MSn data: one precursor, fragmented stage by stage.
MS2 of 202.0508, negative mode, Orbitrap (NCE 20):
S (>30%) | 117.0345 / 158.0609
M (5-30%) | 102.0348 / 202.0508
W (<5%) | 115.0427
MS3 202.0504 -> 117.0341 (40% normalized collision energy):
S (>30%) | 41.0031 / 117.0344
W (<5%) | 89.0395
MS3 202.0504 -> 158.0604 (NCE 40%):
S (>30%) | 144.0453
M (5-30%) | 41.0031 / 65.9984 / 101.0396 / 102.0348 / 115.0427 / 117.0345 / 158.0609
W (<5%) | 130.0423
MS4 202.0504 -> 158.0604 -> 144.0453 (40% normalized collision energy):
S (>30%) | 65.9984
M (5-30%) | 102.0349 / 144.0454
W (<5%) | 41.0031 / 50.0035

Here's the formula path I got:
C11H8NO3- -(CO2)-> C10H8NO- -(CH2)-> C9H6NO-
ADDUCT: [M-H]-
FORMULA: C11H9NO3
SMILES: Cc1noc(-c2ccccc2)c1C(=O)O
